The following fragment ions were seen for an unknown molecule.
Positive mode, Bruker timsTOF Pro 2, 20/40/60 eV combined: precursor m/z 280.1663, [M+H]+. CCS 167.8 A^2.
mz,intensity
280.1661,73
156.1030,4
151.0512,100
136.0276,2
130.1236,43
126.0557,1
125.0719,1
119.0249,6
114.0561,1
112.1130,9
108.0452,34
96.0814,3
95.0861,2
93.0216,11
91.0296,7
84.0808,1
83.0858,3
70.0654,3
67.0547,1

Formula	C14H21N3O3
Smiles	COc1cccc(NC(=O)N2CCC(C)(CO)CC2)n1
